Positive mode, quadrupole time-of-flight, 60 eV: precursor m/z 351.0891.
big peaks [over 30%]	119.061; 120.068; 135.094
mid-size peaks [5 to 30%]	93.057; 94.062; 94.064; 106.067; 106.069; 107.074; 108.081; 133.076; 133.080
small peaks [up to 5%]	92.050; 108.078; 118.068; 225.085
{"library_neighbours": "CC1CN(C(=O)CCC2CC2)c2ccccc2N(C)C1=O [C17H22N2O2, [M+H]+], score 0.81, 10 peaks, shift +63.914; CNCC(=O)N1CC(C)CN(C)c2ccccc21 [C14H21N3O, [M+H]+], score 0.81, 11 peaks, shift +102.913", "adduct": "[M+Na]+", "neutral_mass": "328.0994", "candidate_formulas": "C16H16N4O2S (+1.5 ppm), C13H14F6N2O (-3.5 ppm), C9H19ClFN6O2P (+5.8 ppm); 72 CHNOPSFCl formulas within 10 ppm", "formula": "C16H16N4O2S", "smiles": "CC(=O)N(C)c1ccccc1NCc1noc(-c2ccsc2)n1"}
